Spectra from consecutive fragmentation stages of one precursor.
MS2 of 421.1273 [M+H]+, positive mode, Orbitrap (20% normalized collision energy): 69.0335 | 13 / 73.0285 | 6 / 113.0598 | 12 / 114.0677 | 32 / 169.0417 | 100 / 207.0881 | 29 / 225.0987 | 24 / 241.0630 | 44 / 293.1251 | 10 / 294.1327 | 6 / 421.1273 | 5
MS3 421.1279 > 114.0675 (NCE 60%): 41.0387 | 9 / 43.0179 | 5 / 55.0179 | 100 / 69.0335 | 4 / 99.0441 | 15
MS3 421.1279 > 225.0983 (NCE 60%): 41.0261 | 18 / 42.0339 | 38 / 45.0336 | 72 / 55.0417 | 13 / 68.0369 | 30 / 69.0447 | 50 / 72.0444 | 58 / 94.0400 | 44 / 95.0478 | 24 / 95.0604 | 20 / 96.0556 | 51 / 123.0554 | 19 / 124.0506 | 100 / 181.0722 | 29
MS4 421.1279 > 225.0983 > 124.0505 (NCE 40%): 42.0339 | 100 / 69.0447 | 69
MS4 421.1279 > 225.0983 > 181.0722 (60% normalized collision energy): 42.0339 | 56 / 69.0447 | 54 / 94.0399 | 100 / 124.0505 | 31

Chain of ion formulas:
C19H22ClN4O5+ -(C13H12ClN4O3)-> C6H10O2+
C19H22ClN4O5+ -(C10H9ClO2)-> C9H13N4O3+ -(C2H4O)-> C7H9N4O2+
1. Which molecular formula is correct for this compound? C19H21ClN4O5
2. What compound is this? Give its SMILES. Cn1c(=O)c2c(ncn2CCOC(=O)C(C)(C)Oc2ccc(Cl)cc2)n(C)c1=O
3. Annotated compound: Etofylline clofibrate
